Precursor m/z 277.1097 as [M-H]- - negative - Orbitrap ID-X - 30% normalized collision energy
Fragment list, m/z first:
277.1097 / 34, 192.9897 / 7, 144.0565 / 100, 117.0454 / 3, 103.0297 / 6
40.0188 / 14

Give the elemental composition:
C16H14N4O
What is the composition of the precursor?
C16H13N4O-
For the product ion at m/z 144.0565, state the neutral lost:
C8H7NO
Structure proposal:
c1ccc(CNC(=O)c2cc(-c3ccncc3)n[nH]2)cc1
